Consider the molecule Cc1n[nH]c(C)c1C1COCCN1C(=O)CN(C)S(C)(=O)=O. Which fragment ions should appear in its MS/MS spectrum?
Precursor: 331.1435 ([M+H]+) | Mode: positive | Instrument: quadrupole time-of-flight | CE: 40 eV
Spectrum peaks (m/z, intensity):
| m/z | интенсивность [%] |
| :--- | :--- |
| 122.0275 | 100 |
| 139.0872 | 14 |
| 113.0714 | 9 |
| 193.0649 | 4 |
| 72.0453 | 4 |
| 97.0764 | 4 |
| 86.0607 | 2 |
